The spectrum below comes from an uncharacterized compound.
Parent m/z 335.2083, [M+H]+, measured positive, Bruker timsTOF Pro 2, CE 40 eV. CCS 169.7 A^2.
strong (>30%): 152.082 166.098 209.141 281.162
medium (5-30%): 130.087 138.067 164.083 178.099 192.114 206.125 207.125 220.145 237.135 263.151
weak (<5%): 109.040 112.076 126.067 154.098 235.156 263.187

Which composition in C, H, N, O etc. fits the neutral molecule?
C17H26N4O3
Functional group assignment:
amide; methoxy; aniline nitrogen; pyrimidine
Suggested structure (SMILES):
COc1ccnc(N2CCCN(C(=O)C(C)OCC3CC3)CC2)n1
